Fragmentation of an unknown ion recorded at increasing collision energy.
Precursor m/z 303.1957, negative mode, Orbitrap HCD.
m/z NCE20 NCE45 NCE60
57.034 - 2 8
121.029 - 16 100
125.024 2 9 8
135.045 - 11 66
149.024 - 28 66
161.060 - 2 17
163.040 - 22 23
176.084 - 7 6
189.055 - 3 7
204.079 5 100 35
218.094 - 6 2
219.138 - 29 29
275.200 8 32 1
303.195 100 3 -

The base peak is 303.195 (C19H27O3-) when the collision energy is low and 121.029 (C7H5O2-) when it is high.
- State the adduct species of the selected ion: [M-H]-
- Product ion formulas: 275.200 C18H27O2-; 219.138 C14H19O2-; 204.079 C12H12O3-; 163.040 C9H7O3-; 161.060 C10H9O2-; 149.024 C8H5O3-; 135.045 C8H7O2-; 121.029 C7H5O2-
- From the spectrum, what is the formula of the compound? C19H28O3
- npclassifier: Polyketides > Aromatic polyketides
- Name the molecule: Flavoglaucin
- Output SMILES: CCCCCCCc1c(O)cc(CC=C(C)C)c(O)c1C=O
- Organisms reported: Aspergillus glaucus, Aspergillus ruber and others
